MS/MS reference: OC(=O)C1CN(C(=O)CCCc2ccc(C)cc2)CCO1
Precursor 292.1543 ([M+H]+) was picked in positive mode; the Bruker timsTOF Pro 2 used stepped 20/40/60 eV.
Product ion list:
* mz[161.0968]=100
* mz[105.0704]=92
* mz[132.0661]=66
* mz[86.0605]=31
* mz[292.1550]=24
* mz[128.0625]=21
* mz[143.0860]=20
* mz[119.0865]=9
* mz[103.0548]=8
* mz[79.0547]=6
* mz[77.0392]=6
* mz[91.0548]=5
* mz[133.1022]=5
* mz[127.0549]=3
* mz[246.1501]=3
* mz[131.0857]=3
* mz[117.0703]=3
* mz[200.0927]=2
* mz[115.0546]=2
